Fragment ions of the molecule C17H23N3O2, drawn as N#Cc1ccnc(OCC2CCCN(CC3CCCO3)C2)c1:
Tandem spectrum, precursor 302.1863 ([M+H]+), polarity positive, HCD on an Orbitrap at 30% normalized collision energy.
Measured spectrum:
85.0646(6) [C5H9O+] 98.0963(5) [C6H12N+] 123.0551(6) 128.1068(27) [C7H14NO+] 182.1539(100) [C11H20NO+] 302.1862(34) [C17H24N3O2+]
